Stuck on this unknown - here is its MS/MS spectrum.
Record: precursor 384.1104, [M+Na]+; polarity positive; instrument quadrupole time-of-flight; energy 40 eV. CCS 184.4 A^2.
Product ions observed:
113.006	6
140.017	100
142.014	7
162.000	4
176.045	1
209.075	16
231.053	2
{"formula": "C16H19N5O3S", "smiles": "NC(=O)c1csc(CN2CCCC2c2nc(C(=O)NC3CC3)no2)c1", "name": "5-{1-[(4-carbamoylthiophen-2-yl)methyl]pyrrolidin-2-yl}-N-cyclopropyl-1,2,4-oxadiazole-3-carboxamide"}
